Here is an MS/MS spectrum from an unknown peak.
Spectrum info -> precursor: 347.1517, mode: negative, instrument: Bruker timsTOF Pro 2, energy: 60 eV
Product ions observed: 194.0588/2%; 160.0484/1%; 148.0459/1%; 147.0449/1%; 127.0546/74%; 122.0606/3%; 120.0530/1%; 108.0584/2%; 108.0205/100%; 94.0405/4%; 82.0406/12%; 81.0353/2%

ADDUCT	[M-H]-
FORMULA	C20H20N4O2
GROUPS	amide, benzene ring, piperidine, pyrazole
SMILES	O=C(Nc1cn[nH]c1)C1CCN(C(=O)c2cccc3ccccc23)CC1
NAME	1-(naphthalene-1-carbonyl)-N-(1H-pyrazol-4-yl)piperidine-4-carboxamide
